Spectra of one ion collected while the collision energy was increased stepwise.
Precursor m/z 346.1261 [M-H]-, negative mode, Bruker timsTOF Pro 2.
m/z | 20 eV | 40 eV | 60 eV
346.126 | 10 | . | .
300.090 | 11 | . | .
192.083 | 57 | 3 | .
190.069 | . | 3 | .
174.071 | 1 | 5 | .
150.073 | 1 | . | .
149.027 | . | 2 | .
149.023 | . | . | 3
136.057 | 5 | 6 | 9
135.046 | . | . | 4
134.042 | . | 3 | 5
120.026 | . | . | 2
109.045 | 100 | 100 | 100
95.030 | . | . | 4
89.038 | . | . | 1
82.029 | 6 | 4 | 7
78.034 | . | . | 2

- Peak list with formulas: 192.083 C11H11FNO-; 109.045 C7H6F-
- What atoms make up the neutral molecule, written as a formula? C19H19F2NO3
- Structure, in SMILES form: O=C(O)C(c1ccc(F)cc1)N1CCC(O)(Cc2ccc(F)cc2)C1
